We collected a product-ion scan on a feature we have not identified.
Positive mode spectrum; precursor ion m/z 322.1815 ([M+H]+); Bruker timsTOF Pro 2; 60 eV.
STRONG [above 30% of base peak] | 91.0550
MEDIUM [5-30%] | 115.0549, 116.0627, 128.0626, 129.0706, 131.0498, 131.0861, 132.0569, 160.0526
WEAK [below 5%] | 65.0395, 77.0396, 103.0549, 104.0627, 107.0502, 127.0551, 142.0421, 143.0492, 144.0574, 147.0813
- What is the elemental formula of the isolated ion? C21H24NO2+
- Assign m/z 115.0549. C9H7+
- What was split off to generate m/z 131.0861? C11H13NO2
- Which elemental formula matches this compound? C21H23NO2
- Total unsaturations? 11
- Which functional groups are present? amide; methoxy; benzene ring
- Output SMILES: COc1ccccc1C1CC1C(=O)NCC1CCc2ccccc21
